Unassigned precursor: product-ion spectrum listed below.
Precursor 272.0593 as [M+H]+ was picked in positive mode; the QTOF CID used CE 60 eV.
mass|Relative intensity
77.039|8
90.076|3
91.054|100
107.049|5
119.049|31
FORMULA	C11H13NO5S
GROUPS	carboxylic acid, sulfonamide, benzene ring
SMILES	CN(CC(=O)O)S(=O)(=O)c1ccc2c(c1)CCO2
NAME	2-(N-methyl-2,3-dihydro-1-benzofuran-5-sulfonamido)acetic acid
